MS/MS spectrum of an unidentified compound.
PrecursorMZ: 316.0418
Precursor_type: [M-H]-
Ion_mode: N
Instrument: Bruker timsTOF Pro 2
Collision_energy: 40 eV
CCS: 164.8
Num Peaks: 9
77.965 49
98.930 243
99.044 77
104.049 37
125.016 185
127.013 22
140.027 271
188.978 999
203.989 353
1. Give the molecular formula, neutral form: C13H16ClNO4S
2. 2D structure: O=S(=O)(c1cc(C)ccc1Cl)N1CCCC1(C)C(=O)O
